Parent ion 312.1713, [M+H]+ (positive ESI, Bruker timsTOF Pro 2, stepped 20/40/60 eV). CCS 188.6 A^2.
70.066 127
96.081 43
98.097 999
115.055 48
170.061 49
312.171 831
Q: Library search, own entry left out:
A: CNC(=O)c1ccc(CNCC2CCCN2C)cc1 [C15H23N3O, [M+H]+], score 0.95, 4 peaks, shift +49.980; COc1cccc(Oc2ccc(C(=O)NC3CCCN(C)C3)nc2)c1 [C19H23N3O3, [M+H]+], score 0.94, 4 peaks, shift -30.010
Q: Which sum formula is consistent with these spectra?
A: C18H21N3O2
Q: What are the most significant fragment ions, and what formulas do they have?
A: 170.061 C11H8NO+, 98.097 C6H12N+, 70.066 C4H8N+
Q: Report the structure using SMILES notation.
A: CN1CCCC(NC(=O)c2ccc(Oc3ccccc3)cn2)C1
